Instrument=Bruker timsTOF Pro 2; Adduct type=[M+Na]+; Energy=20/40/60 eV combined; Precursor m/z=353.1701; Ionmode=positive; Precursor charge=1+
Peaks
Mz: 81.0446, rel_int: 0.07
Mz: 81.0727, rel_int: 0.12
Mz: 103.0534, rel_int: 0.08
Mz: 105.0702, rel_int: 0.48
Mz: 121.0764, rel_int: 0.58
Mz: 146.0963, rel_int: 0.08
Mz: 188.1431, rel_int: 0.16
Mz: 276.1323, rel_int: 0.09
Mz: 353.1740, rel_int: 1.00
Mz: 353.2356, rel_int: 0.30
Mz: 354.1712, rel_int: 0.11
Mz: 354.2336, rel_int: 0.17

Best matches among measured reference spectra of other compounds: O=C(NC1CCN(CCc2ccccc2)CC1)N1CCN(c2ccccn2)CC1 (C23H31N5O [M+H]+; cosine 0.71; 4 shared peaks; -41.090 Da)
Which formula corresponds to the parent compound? C16H22N6O2
Top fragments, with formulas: 276.1323 C12H16N6O2+; 121.0764 C7H9N2+; 81.0446 C4H5N2+
Translate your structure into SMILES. COC1CC(c2nc(C)n[nH]2)N(C(=O)c2cnn3c2CCCC3)C1
